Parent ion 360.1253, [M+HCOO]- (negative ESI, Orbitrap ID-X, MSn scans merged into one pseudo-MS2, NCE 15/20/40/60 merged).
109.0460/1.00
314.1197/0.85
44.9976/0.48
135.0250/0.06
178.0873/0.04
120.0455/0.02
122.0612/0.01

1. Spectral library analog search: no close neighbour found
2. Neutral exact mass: 315.1271
3. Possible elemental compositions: C18H18FNO3 (+0.1 ppm), C12H19FN5O2P (+3.4 ppm), C13H22ClN5S (-4.3 ppm); 24 CHNOPSFCl formulas within 5 ppm
4. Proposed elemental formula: C18H18FNO3
5. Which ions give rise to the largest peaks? 314.1197 C18H17FNO3-; 109.0460 C7H6F-; 44.9976 CHO2-
6. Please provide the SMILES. c1(NC(=O)Cc2ccc(F)cc2)cccc(C2OCCCO2)c1
